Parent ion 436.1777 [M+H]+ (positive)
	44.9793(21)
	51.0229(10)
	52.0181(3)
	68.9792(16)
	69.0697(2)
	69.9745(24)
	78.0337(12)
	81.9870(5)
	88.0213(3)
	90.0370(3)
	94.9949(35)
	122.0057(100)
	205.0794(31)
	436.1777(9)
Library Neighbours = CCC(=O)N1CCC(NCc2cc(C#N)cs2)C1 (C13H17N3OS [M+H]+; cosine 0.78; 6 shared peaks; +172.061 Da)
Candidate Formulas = C21H24F3N5S (-0.1 ppm), C13H29N3O13 (+0.9 ppm), C18H22F5N5O2 (+2.4 ppm), C13H23ClF5N9 (+4.4 ppm); 82 CHNOPSFCl formulas within 5 ppm
Formula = C21H24F3N5S
Fragments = 205.0794 C11H13N2S+; 122.0057 C6H4NS+; 94.9949 C5H3S+; 78.0337 C5H4N+; 51.0229 C4H3+
Smiles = C1CN(c2cccc(C(F)(F)F)n2)CCN1C1CCN(Cc2ccc(C#N)s2)CC1
Instrument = Orbitrap ID-X, MSn scans merged into one pseudo-MS2
Collision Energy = NCE 20/30/40/60 merged
